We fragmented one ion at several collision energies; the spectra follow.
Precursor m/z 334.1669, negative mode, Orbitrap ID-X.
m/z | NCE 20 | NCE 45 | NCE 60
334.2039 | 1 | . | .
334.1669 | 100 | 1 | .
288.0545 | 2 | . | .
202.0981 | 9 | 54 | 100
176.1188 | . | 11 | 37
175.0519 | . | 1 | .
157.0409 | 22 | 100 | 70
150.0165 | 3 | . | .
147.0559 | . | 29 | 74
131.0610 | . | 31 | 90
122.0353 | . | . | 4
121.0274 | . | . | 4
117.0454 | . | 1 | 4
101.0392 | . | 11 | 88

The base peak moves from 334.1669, C19H20N5O-, at the lowest energy to 202.0981, C11H12N3O-, at the highest.
Adduct: [M-H]-
Formula: C19H21N5O
Smiles: O=C(Cc1[nH]nc2ccccc12)Nc1cc(C2CC3CCC2C3)[nH]n1
